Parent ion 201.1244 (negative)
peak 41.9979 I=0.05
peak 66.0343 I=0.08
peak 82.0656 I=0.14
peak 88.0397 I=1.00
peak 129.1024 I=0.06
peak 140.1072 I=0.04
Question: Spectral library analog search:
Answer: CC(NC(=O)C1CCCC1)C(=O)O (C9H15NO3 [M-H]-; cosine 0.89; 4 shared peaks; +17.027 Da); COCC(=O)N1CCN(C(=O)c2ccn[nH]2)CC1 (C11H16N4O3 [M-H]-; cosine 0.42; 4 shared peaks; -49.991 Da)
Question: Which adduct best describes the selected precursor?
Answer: [M-H]-
Question: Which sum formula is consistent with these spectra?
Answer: C9H18N2O3
Question: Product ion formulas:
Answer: 82.0656 C5H8N-; 41.9979 CNO-
Question: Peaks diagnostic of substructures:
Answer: 41.9979 = cyanate
Question: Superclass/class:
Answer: Carboxylic acids and derivatives
Question: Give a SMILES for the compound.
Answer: CC(C)CC(N)C(=O)NC(C)C(=O)O
Question: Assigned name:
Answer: L-Leucyl-L-alanine
Question: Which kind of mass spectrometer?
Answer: Orbitrap ID-X
Question: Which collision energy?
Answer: 60% (normalized)
